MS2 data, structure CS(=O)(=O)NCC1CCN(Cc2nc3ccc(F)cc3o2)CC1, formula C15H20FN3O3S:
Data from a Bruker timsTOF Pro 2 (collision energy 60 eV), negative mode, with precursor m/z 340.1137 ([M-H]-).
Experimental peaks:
#m/z	intensidad	asignación
88.0191	13	C6H2N-
116.0148	82	C7H2NO-
136.0207	100	C7H3FNO-
